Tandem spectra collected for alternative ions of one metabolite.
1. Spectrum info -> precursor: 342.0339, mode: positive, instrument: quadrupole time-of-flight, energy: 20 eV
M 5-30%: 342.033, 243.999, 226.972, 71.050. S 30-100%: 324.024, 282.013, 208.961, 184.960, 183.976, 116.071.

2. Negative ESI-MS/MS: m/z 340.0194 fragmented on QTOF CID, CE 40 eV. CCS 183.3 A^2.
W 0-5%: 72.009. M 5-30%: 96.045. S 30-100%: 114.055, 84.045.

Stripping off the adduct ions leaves 341.0266 from 342.0339 as [M+H]+, 341.0267 from 340.0194 as [M-H]-.
1. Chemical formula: C14H16BrNO4
2. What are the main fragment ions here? from the [M+H]+ precursor, 324.024 C14H15BrNO3+; 282.013 C12H13BrNO2+; 208.961 C9H6BrO+; 183.976 C7H7BrN+; 116.071 C5H10NO2+
3. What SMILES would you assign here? C(CC(=O)O)(NC(=O)C1CCCO1)c1cccc(Br)c1
